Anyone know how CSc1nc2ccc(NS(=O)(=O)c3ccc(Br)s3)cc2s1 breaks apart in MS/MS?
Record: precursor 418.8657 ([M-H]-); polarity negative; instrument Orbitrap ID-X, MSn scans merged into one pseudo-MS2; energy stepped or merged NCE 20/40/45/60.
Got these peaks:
strong (>30%): 78.9188 160.9063 259.9537 418.8659
medium (5-30%): 57.9756 80.9805 202.9744 224.8676 226.9743 258.9462 339.8793 403.8418
